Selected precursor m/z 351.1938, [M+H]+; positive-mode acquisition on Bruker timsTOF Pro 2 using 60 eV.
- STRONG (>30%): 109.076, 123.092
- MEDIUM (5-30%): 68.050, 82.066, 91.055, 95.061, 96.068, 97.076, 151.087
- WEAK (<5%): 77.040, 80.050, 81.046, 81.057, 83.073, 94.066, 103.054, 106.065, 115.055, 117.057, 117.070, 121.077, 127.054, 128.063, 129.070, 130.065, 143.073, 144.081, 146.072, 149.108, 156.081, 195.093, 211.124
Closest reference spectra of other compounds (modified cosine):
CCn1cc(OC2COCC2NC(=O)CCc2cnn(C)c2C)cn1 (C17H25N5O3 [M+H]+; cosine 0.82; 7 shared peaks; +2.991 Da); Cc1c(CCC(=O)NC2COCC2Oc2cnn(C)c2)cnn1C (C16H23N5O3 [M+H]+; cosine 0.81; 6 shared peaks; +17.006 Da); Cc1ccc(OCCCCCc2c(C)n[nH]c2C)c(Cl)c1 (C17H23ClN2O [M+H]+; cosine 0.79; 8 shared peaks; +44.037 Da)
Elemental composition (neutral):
C19H22N6O
Top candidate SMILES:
Cc1nn(C)cc1CCC(=O)N1CC(n2cc(-c3ccccc3)nn2)C1
